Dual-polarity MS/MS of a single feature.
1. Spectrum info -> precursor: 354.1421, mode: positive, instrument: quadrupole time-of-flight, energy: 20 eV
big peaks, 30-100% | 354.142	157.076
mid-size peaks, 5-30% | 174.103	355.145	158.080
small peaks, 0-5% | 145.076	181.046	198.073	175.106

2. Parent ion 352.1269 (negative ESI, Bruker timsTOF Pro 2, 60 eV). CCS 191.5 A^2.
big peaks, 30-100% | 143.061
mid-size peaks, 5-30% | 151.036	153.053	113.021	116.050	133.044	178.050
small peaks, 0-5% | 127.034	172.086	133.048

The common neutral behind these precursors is 353.1348 from 354.1421 as [M+H]+, 353.1342 from 352.1269 as [M-H]-.
FORMULA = C20H17F2N3O
FRAGMENTS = from the [M-H]- precursor, 153.053 C9H7F2-, 151.036 C9H5F2-, 143.061 C9H7N2-, 133.044 C9H6F-, 113.021 C6H3F2-
SMILES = O=C(NCc1ncc(-c2ccccc2)[nH]1)C1CC1c1ccc(F)c(F)c1
